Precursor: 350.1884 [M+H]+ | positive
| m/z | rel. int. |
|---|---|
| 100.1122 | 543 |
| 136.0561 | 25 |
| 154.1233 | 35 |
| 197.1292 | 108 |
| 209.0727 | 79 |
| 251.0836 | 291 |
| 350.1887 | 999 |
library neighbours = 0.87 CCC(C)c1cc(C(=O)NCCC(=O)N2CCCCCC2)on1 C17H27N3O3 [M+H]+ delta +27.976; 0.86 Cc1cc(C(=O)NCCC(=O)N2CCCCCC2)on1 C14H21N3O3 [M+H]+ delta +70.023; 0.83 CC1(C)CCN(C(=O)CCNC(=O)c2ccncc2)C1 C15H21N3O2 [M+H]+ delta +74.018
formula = C18H24FN3O3
fragments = 251.0836 C12H12FN2O3+; 209.0727 C10H10FN2O2+; 100.1122 C6H14N+
name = N'-(3-fluoro-4-methylphenyl)-N-[3-(2-methylpiperidin-1-yl)-3-oxopropyl]ethanediamide
smiles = Cc1ccc(NC(=O)C(=O)NCCC(=O)N2CCCCC2C)cc1F
instrument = Bruker timsTOF Pro 2
collision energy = 20 eV
